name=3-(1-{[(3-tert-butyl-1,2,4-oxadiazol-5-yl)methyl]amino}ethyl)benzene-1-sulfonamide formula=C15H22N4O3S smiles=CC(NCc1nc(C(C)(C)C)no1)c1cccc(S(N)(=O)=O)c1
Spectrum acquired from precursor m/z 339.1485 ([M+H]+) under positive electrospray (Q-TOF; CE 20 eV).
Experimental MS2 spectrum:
184.0439, 100% | 156.1140, 66% | 127.0883, 14% | 213.0705, 13% | 186.0507, 10% | 213.0666, 6% |
103.0534, 5% | 339.1499, 3%
CCS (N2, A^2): 169.7
